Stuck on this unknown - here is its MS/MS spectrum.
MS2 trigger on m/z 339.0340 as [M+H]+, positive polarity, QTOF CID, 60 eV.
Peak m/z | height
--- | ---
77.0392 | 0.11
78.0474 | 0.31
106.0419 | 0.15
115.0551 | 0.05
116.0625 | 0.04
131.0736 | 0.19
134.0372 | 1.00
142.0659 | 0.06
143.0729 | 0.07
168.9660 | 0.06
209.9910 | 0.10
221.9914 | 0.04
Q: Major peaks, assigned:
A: 209.9910 C9H9BrN+, 143.0729 C10H9N+, 142.0659 C10H8N+, 134.0372 C8H6O2+, 131.0736 C9H9N+, 106.0419 C7H6O+, 78.0474 C6H6+, 77.0392 C6H5+
Q: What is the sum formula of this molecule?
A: C14H15BrN2O3
Q: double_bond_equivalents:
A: 8
Q: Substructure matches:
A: carboxylic acid; tertiary amine; benzene ring; aryl bromide
Q: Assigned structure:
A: Cc1conc1CN(C)C(C(=O)O)c1cccc(Br)c1
